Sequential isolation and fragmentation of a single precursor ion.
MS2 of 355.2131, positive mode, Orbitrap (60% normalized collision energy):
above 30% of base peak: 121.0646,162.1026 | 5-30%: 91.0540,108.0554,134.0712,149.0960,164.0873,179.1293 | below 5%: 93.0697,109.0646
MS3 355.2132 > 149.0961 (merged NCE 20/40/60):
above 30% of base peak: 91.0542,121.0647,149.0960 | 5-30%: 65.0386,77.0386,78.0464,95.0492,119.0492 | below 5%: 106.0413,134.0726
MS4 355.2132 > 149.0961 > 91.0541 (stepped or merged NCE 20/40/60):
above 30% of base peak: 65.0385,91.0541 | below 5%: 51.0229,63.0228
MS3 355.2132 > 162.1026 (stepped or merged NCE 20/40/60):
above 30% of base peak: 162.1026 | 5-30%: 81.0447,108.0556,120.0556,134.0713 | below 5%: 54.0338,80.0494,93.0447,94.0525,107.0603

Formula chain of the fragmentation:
C20H27N4O2+ -(C10H14N4O)-> C10H13O+ -(C3H6O)-> C7H7+
C20H27N4O2+ -(C11H15NO2)-> C9H12N3+
Adduct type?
[M+H]+
What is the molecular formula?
C20H26N4O2
Please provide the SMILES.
CCC(C(=O)NC1CCCN(c2cccnn2)C1)c1ccc(OC)cc1
